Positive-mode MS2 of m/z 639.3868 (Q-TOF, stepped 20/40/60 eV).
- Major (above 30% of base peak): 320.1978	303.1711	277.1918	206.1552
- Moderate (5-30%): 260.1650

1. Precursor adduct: [2M+H]+
2. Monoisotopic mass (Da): 319.1896
3. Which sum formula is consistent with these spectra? C17H25N3O3
4. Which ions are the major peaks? 320.1978 C17H26N3O3+; 303.1711 C17H23N2O3+; 277.1918 C16H25N2O2+; 260.1650 C16H22NO2+; 206.1552 C13H20NO+
5. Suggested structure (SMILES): COc1cccc(CC2CCN(C(=O)CCNC(N)=O)CC2)c1
6. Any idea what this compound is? (3-{4-[(3-methoxyphenyl)methyl]piperidin-1-yl}-3-oxopropyl)urea
